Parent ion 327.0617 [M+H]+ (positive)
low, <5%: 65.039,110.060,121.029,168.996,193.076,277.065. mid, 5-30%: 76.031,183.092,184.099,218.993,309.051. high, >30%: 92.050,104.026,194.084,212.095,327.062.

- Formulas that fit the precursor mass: C14H12F2N2O3S (+2.3 ppm), C14H15O7P (-3.4 ppm), C22H11FS (-6.5 ppm), C10H16Cl2F4N2O (-9.7 ppm); 101 CHNOPSFCl formulas within 10 ppm
- Composition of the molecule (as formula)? C14H12F2N2O3S
- Give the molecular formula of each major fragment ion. 104.026 C7H4O+, 92.050 C6H6N+, 76.031 C6H4+
- For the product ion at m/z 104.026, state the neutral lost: C7H9F2N2O2S
- Predicted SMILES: Cc1cccc(NC(=O)c2ccc(S(=O)(=O)C(F)F)cc2)n1
- Which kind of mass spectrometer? Bruker timsTOF Pro 2
- CE: stepped 20/40/60 eV
- CCS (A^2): 175.9
